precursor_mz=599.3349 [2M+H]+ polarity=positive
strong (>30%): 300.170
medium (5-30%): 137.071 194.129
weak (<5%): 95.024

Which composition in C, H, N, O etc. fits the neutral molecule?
C17H21N3O2
Give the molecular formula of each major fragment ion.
300.170 C17H22N3O2+, 194.129 C10H16N3O+, 137.071 C7H9N2O+
Elucidated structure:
CC1CN(C(=O)c2ccn(C(C)C)n2)Cc2ccccc2O1
Instrument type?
Bruker timsTOF Pro 2
CE:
stepped 20/40/60 eV
CCS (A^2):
227.9
